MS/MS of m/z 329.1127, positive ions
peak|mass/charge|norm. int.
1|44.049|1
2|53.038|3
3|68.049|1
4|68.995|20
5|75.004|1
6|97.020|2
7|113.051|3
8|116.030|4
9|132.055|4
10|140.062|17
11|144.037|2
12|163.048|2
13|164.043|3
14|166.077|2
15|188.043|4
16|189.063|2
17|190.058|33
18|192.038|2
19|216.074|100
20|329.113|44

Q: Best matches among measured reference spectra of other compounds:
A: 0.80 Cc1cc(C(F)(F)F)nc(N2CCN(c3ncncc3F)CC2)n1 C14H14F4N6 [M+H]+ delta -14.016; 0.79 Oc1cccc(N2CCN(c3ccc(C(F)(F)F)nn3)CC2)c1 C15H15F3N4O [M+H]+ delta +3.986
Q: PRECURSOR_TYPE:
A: [M+H]+
Q: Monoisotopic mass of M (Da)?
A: 328.1060
Q: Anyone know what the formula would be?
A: C13H12F4N6
Q: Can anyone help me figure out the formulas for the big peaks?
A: 216.074 C9H9F3N3+; 190.058 C7H7F3N3+; 188.043 C7H5F3N3+; 140.062 C6H7FN3+; 68.995 CF3+
Q: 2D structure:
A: Fc1cncnc1N1CCN(c2ccc(C(F)(F)F)nn2)CC1
Q: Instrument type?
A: Orbitrap ID-X, MSn scans merged into one pseudo-MS2
Q: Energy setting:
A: merged NCE 20/40/45/60
